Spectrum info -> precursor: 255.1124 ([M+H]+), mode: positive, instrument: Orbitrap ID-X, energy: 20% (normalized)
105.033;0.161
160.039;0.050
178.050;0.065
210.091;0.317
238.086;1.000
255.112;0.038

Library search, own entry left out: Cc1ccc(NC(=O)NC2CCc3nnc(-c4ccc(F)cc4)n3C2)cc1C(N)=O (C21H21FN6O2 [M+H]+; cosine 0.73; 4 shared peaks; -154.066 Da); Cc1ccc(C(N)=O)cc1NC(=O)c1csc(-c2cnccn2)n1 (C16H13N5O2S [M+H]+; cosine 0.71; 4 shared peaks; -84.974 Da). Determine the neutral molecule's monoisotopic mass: 254.1055. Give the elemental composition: C15H14N2O2. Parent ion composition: C15H15N2O2+. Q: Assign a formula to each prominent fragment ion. 238.086 C15H12NO2+; 210.091 C14H12NO+; 160.039 C9H6NO2+; 105.033 C7H5O+. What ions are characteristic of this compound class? 105.033 = benzoyl. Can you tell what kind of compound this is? Benzenoids > Benzene and substituted derivatives > Benzophenones. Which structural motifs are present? amide, ketone, aniline nitrogen, benzene ring. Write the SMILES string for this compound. NC(=O)Cc1cccc(C(=O)c2ccccc2)c1N. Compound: Nepafenac.
